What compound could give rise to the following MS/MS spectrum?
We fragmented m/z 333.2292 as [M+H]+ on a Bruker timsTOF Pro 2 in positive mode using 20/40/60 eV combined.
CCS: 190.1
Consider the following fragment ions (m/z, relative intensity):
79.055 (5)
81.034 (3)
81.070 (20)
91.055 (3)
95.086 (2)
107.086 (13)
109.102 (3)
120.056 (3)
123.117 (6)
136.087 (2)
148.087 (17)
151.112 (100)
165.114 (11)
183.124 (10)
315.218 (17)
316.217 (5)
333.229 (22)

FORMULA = C18H28N4O2
SMILES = C1C(c2nnc[nH]2)CC(O)C1CNC(=O)C=C1CCC(C)(C)CC1
